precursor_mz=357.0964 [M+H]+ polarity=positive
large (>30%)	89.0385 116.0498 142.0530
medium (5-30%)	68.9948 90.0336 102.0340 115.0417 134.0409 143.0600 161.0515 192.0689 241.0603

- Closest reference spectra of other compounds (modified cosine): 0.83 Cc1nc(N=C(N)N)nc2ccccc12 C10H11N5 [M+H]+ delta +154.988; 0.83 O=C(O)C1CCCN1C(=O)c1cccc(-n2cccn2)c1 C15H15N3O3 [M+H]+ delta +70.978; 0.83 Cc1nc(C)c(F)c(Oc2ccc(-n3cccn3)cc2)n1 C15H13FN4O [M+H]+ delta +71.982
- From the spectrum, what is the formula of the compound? C18H11F3N4O
- Annotate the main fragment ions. 161.0515 C9H6FN2+; 143.0600 C9H7N2+; 142.0530 C9H6N2+; 68.9948 CF3+
- SMILES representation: FC(F)(F)c1nc(Oc2ccc(-n3cccn3)cc2)c2ccccc2n1
- Which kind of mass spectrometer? Bruker timsTOF Pro 2
- Collision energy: 60 eV
- CCS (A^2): 185.7
